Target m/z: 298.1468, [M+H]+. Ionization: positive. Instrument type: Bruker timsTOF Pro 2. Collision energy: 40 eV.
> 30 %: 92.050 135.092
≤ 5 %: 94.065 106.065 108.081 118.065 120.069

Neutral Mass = 297.1390
Fragments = 135.092 C8H11N2+; 92.050 C6H6N+
Formula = C16H16FN5
Smiles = CN(C)c1ncccc1CNc1ncnc2c(F)cccc12
